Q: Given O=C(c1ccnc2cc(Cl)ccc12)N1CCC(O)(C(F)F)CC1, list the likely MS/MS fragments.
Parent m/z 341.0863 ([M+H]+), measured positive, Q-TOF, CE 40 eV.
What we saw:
129.0577,5 <C9H7N+>
132.0619,5 <C6H8F2N+>
150.0730,4 <C6H10F2NO+>
163.0189,4
164.0268,100
192.0218,4
260.1125,3 <C15H14F2N2+>
295.0815,8 <C15H14ClF2N2+>
313.0916,5 <C15H16ClF2N2O+>
323.0755,2 <C16H14ClF2N2O+>
341.0868,41 <C16H16ClF2N2O2+>
